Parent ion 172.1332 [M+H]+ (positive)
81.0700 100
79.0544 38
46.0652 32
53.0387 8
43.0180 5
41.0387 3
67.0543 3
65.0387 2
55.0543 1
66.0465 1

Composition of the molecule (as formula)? C9H17NO2. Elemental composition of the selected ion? C9H18NO2+. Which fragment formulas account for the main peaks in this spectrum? 81.0700 C6H9+, 79.0544 C6H7+, 53.0387 C4H5+, 46.0652 C2H8N+, 43.0180 C2H3O+, 41.0387 C3H5+. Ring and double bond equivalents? 2. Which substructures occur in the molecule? carboxylic acid, tertiary amine. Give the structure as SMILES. CN(C)C1CCCC(C(=O)O)C1. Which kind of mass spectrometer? Orbitrap ID-X. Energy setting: NCE 60%.
